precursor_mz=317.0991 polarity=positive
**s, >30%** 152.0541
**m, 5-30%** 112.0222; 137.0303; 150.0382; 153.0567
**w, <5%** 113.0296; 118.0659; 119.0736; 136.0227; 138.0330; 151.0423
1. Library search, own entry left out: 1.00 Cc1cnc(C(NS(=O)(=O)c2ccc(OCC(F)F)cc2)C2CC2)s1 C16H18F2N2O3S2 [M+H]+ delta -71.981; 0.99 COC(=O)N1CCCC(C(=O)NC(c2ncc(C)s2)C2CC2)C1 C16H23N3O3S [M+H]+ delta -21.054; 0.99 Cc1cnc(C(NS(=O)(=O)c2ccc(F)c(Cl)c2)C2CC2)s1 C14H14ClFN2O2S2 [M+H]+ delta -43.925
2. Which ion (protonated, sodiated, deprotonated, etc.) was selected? [M+H]+
3. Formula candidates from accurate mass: C13H20N2O3S2 (+0.9 ppm), C13H18ClFN4S (-2.1 ppm), C16H11F3N4 (-5.6 ppm), C13H20F4S2 (-7.7 ppm); 65 CHNOPSFCl formulas within 10 ppm
4. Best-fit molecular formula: C13H20N2O3S2
5. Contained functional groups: methoxy, sulfonamide, thiazole
6. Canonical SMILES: COCC1(S(=O)(=O)NC(c2nc(C)cs2)C2CC2)CC1
7. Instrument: Bruker timsTOF Pro 2
8. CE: 20/40/60 eV combined
9. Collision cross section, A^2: 165.3
